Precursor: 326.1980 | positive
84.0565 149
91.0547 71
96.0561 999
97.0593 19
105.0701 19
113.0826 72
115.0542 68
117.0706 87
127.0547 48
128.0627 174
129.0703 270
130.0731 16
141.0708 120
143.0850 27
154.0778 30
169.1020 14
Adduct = [M+H]+
Formula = C18H23N5O
Smiles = Cc1n[nH]c(CNC(=O)NC2C3CCC2Cc2ccccc2C3)n1
Name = 3-[(3-methyl-1H-1,2,4-triazol-5-yl)methyl]-1-{tricyclo[8.2.1.0,3,8]trideca-3,5,7-trien-13-yl}urea
Instrument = Bruker timsTOF Pro 2
Collision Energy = 60 eV
Ccs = 186.8
